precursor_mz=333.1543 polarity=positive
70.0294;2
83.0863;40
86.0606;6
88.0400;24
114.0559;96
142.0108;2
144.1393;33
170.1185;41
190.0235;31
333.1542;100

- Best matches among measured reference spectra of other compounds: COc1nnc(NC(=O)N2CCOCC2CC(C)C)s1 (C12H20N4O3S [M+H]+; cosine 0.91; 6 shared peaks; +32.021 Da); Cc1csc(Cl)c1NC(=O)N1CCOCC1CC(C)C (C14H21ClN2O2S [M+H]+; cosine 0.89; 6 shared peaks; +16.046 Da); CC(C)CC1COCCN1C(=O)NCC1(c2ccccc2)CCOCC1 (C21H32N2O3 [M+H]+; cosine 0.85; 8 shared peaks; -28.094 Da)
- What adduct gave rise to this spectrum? [M+H]+
- Possible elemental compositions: C16H23ClF2N2O (+1.0 ppm), C14H19F3N4O2 (+3.0 ppm), C14H27F3OS2 (+4.5 ppm), C11H26ClFN4O2S (+6.4 ppm), C11H23F3N4O2S (-7.1 ppm); 50 CHNOPSFCl formulas within 10 ppm
- What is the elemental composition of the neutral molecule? C14H19F3N4O2
- Which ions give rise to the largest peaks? 170.1185 C9H16NO2+; 114.0559 C5H8NO2+; 83.0863 C6H11+
- Annotated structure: FC(F)(F)c1ccc(NC(=O)N2CCOCC2CC(C)C)nn1
- Instrument: Bruker timsTOF Pro 2
- Which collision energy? stepped 20/40/60 eV
- Collision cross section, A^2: 176.6
